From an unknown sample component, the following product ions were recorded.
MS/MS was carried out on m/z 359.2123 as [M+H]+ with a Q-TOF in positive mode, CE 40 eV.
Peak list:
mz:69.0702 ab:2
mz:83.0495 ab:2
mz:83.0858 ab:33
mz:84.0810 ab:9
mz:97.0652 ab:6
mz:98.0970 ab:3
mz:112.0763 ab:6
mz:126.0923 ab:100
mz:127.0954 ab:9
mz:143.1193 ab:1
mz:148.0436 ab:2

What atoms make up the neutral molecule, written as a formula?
C16H30N4O3S
Molecular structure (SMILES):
CC1CCN(C(=O)N2CCN(S(=O)(=O)N3CCCCC3)CC2)CC1
